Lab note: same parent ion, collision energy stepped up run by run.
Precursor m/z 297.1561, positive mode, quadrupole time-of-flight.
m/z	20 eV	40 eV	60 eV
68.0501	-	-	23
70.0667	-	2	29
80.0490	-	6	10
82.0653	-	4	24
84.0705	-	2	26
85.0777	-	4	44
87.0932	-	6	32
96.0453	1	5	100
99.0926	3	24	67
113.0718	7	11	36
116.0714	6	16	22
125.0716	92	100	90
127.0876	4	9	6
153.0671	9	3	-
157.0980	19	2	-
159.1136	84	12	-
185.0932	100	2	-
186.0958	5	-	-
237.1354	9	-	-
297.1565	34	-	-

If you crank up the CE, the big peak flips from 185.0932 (C8H13N2O3+) to 96.0453 (C5H6NO+).
{"adduct": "[M+H]+", "fragments": "185.0932 C8H13N2O3+; 159.1136 C7H15N2O2+; 157.0980 C7H13N2O2+; 125.0716 C6H9N2O+; 116.0714 C5H10NO2+; 113.0718 C5H9N2O+; 99.0926 C5H11N2+; 96.0453 C5H6NO+", "formula": "C13H20N4O4", "smiles": "COCC(=O)N1CCN(C(=O)NCc2cc(C)no2)CC1", "name": "4-(2-methoxyacetyl)-N-[(3-methyl-1,2-oxazol-5-yl)methyl]piperazine-1-carboxamide"}
